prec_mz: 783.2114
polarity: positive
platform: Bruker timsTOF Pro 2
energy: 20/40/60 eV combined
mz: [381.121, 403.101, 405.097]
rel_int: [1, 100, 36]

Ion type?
[2M+Na]+
Which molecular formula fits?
C19H19ClF2N2O2
